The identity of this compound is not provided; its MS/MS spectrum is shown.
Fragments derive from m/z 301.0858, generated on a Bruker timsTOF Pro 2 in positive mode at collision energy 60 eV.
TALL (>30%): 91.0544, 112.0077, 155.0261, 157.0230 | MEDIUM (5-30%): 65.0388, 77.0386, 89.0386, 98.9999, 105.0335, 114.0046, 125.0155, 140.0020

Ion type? [M+H]+. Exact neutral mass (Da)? 300.0778. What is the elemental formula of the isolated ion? C15H14ClN4O+. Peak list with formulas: 155.0261 C8H8ClO+; 112.0077 C6H5Cl+; 91.0544 C7H7+. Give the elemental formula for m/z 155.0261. C8H8ClO+. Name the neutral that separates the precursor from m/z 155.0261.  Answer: C7H6N4. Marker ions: 125.0155 = chlorobenzyl, 91.0544 = benzyl/tropylium, 77.0386 = phenyl. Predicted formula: C15H13ClN4O. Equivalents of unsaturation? 11. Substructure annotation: methoxy, benzene ring, imidazole, aryl chloride. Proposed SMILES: COc1ccc(Cn2ccnc2-c2cnccn2)c(Cl)c1. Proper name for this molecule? 2-{1-[(2-chloro-4-methoxyphenyl)methyl]-1H-imidazol-2-yl}pyrazine.
